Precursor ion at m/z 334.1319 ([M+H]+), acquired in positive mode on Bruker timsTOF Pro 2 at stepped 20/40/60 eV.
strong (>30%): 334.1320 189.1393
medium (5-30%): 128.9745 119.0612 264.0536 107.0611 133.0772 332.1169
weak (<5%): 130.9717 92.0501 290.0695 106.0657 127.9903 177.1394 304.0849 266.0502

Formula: C17H20ClN3O2
Groups: amide, aniline nitrogen, pyridine, piperidine, furan, aryl chloride
Smiles: CC1CCN(c2ccc(CNC(=O)c3ccoc3Cl)cn2)CC1
